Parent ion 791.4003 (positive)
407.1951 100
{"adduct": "[2M+Na]+", "formula": "C22H28N2O4", "fragments": "407.1951 C22H28N2NaO4+", "instrument": "Bruker timsTOF Pro 2", "collision_energy": "60 eV", "ccs": "277.2"}
